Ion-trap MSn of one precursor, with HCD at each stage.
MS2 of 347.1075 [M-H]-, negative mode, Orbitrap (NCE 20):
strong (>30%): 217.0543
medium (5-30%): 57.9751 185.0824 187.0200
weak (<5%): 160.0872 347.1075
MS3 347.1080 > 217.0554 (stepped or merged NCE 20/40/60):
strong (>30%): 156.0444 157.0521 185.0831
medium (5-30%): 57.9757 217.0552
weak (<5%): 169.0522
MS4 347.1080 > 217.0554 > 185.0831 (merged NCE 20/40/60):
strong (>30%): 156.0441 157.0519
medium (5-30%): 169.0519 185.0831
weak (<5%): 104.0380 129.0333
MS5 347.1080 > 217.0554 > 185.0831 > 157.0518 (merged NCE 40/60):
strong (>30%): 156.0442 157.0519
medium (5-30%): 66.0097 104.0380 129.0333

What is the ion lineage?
C18H15N6S- -(C8H6N2)-> C10H9N4S- -(S)-> C10H9N4- -(C2H4)-> C8H5N4-
{"formula": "C18H16N6S", "smiles": "CCn1c2ccccc2n2c(SCc3nc4ccccc4[nH]3)nnc12"}
